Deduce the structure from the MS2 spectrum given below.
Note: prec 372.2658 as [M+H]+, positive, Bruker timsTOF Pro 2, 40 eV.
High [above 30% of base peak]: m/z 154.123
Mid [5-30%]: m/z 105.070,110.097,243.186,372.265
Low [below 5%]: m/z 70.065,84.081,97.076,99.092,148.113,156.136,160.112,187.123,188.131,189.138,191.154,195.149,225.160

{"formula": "C22H33N3O2", "smiles": "O=C1C(N2CCN(CCc3ccccc3)CC2)CCCN1C1CCOCC1"}
